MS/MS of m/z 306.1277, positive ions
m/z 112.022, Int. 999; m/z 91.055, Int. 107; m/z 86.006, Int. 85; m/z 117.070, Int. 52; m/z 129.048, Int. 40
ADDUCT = [M+H]+
FORMULA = C15H19N3O2S
FRAGMENTS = 129.048 C5H9N2S+, 117.070 C9H9+, 112.022 C5H6NS+, 91.055 C7H7+, 86.006 C3H4NS+
SMILES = OCC(Cc1ccccc1)NC(=O)NC(C)c1nccs1
INSTRUMENT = Bruker timsTOF Pro 2
COLLISION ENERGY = 40 eV
CCS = 168.1
